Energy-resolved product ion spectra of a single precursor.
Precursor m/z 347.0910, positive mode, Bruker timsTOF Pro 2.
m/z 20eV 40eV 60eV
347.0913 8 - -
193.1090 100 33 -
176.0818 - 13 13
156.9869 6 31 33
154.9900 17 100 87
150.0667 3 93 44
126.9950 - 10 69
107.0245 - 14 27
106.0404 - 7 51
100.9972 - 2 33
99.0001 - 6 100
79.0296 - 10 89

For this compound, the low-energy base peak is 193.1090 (C9H13N4O+) and the high-energy base peak is 99.0001 (C5H4Cl+).
Which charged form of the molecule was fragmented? [M+H]+. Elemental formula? C16H15ClN4O3. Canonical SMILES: O=C(c1cnccn1)N1CCN(C(=O)c2cc(Cl)ccc2O)CC1.
